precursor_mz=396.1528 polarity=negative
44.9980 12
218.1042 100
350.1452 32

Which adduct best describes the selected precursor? [M+HCOO]-
Give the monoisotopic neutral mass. 351.1543
Formulas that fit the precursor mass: C15H21N5O5 (+0.9 ppm), C12H22FN5O6 (-2.3 ppm), C8H18F5N9O (-2.4 ppm), C13H26N3O6P (-3.8 ppm); 28 CHNOPSFCl formulas within 5 ppm
What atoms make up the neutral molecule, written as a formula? C15H21N5O5
What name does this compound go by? N-2-Hydroxycyclopentyladenosine
Canonical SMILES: OCC1OC(n2cnc3c(NC4CCCC4O)ncnc32)C(O)C1O
Which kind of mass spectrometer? Orbitrap ID-X
Which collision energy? 20% (normalized)
